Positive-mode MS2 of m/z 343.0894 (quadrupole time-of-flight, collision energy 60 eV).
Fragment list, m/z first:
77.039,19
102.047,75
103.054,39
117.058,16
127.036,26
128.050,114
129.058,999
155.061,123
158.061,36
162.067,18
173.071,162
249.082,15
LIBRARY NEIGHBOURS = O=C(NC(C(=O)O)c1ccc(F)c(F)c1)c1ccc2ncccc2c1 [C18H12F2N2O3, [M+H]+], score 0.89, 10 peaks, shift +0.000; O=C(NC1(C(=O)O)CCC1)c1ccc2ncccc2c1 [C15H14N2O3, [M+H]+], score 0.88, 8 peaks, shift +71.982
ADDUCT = [M+H]+
CANDIDATE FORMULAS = C13H10N8O4 (-1.1 ppm), C18H12F2N2O3 (+1.5 ppm), C7H15ClF4N6O3 (-2.6 ppm), C16H12ClFN6 (+7.4 ppm); 104 CHNOPSFCl formulas within 10 ppm
FORMULA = C18H12F2N2O3
FRAGMENTS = 173.071 C10H9N2O+; 158.061 C10H8NO+; 155.061 C10H7N2+; 129.058 C9H7N+; 128.050 C9H6N+
SMILES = O=C(NC(C(=O)O)c1ccc(F)cc1F)c1ccc2ncccc2c1
